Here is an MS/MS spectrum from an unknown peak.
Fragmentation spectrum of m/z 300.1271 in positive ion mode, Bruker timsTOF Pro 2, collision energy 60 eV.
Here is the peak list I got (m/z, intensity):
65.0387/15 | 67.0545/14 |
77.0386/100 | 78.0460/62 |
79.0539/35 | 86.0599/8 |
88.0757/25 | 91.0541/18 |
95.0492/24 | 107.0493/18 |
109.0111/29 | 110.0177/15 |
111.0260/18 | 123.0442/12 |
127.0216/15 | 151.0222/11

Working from [M+H]+: M = 300.1271 - 1.0073 = 299.1198 Da.
There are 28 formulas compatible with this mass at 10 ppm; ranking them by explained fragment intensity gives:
C14H21NO4S +2.3 ppm, 100%
C12H18FN5OS -6.0 ppm, 97%
C12H15F2N5O2 +1.5 ppm, 89%
C14H22ClN3S -8.3 ppm, 89%
C15H17N5S -2.1 ppm, 86%
Best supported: C14H21NO4S, mass error +2.3 ppm, RDBE 5.
Here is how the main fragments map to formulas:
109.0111 C6H5S+, loss of C8H17NO4
88.0757 C4H10NO+, loss of C10H12O3S
79.0539 C6H7+, loss of C8H15NO4S
78.0460 C6H6+, loss of C8H16NO4S
77.0386 C6H5+, loss of C8H17NO4S; phenyl
Explained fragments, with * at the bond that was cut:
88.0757 *N1CCOCC1
Final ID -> CCCOc1ccc(C)cc1S(=O)(=O)N1CCOCC1 | C14H21NO4S
